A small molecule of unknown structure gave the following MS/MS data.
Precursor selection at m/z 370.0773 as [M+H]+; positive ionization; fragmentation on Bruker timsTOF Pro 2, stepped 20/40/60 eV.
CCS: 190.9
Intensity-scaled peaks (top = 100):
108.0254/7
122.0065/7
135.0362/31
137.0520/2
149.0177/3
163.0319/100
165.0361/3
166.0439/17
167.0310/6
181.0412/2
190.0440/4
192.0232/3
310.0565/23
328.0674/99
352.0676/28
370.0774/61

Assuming [M+H]+, subtracting the adduct gives 370.0773 - 1.0073 = 369.0700 Da for the neutral.
Elemental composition C17H12FN5O2S (+1.2 ppm, RDBE 14), picked from 139 formulas within 10 ppm.
Given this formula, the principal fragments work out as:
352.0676 C17H11FN5OS+, loss of water (H2O)
328.0674 C15H11FN5OS+, loss of ketene (C2H2O)
310.0565 C15H9FN5S+, loss of C2H4O2
166.0439 C7H8N3S+, loss of C10H5FN2O2
163.0319 C8H7N2S+, loss of C9H6FN3O2
135.0362 C7H4FN2+, loss of C10H9N3O2S
Which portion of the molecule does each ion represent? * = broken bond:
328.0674 *Nc1nc2ccc(NC(=O)c3cc(F)cc4[nH]cnc34)cc2s1
166.0439 *Nc1ccc2nc(N*)sc2c1
135.0362 *c1cc(F)cc2[nH]cnc12
Verdict: N-(2-acetamido-1,3-benzothiazol-6-yl)-6-fluoro-1H-1,3-benzodiazole-4-carboxamide, formula C17H12FN5O2S, SMILES CC(=O)Nc1nc2ccc(NC(=O)c3cc(F)cc4[nH]cnc34)cc2s1.
